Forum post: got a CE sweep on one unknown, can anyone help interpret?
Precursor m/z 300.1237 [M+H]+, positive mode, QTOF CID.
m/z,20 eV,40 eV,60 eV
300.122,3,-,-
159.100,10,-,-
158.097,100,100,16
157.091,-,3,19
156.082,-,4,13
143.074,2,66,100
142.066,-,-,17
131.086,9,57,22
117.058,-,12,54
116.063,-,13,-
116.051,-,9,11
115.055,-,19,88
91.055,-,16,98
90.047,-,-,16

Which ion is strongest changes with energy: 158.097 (C11H12N+) at the low end, 143.074 (C10H9N+) at the high end.
Which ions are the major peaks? 158.097 C11H12N+, 157.091 C11H11N+, 156.082 C11H10N+, 143.074 C10H9N+, 142.066 C10H8N+, 131.086 C10H11+, 116.063 C9H8+, 115.055 C9H7+. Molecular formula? C17H17NO4. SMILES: CC(C)(C#N)c1ccccc1COc1coc(CO)cc1=O.
